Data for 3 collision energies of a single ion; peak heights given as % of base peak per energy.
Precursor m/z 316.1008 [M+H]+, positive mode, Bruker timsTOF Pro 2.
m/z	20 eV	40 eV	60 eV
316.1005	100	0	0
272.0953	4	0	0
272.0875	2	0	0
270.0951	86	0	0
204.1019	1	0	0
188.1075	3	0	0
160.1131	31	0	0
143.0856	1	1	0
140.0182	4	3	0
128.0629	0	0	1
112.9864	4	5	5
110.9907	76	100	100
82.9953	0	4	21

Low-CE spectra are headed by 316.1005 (C17H18NO3S+); high-CE spectra are headed by 110.9907 (C5H3OS+).
{"fragments": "270.0951 C16H16NOS+, 160.1131 C11H14N+, 110.9907 C5H3OS+, 82.9953 C4H3S+", "formula": "C17H17NO3S", "smiles": "O=C(c1ccsc1)N1CCC(C(=O)O)(c2ccccc2)CC1"}
